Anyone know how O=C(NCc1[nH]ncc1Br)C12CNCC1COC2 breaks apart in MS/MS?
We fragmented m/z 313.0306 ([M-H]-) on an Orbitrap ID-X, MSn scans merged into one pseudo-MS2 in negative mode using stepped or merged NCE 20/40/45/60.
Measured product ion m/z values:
313.030 1.00 [C11H14BrN4O2-]
155.082 0.96 [C7H11N2O2-]
144.941 0.91 [C3H2BrN2-]
41.998 0.74 [CNO-]
78.919 0.61 [Br-]
125.072 0.37 [C6H9N2O-]
174.951 0.09
173.967 0.05 [C4H5BrN3-]
65.014 0.05 [C3HN2-]
117.930 0.04
96.045 0.04 [C5H6NO-]
